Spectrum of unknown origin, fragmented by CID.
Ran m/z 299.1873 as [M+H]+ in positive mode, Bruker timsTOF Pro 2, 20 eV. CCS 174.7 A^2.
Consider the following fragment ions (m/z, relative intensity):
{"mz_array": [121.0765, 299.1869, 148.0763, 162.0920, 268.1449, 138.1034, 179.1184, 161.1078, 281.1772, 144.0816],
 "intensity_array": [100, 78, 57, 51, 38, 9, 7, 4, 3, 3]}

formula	C17H22N4O
smiles	CNCCc1ccccc1C(=O)NC1CCCc2cn[nH]c21
name	2-[2-(methylamino)ethyl]-N-(4,5,6,7-tetrahydro-1H-indazol-7-yl)benzamide
